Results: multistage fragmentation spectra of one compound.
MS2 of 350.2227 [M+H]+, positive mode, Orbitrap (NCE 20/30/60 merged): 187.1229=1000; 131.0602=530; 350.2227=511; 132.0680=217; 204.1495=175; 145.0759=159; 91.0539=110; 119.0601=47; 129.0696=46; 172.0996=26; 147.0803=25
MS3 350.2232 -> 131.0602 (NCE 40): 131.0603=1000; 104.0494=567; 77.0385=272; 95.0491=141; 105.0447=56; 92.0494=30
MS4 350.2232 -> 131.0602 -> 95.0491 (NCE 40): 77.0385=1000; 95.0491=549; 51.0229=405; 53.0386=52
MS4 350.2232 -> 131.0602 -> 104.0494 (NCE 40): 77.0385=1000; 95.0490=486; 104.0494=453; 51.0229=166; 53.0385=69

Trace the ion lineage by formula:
C22H28N3O+ -(C14H21NO)-> C8H7N2+ -(CHN)-> C7H6N+
formula	C22H27N3O
smiles	c12ccccc1[nH]c(C(CC(C)C)NC(=O)CCCc1ccccc1)n2
